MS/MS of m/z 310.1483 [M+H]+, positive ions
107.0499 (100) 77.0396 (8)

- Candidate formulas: C9H23N7OS2 (+1.5 ppm), C16H23NO3S (+3.7 ppm), C14H20FN5S (-4.3 ppm), C8H20ClN9O2 (-5.9 ppm), C11H24ClN5OS (+6.5 ppm); 24 CHNOPSFCl formulas within 10 ppm
- So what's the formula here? C16H23NO3S
- What's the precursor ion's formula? C16H24NO3S+
- Peak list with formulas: 107.0499 C7H7O+; 77.0396 C6H5+
- Identify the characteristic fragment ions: 107.0499 = hydroxybenzyl, 77.0396 = phenyl
- Connectivity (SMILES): O=S1(=O)CCCC(NCc2ccc(OCC3CC3)cc2)C1
- Instrument: Bruker timsTOF Pro 2
- Which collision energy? 60 eV
- CCS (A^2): 252.9
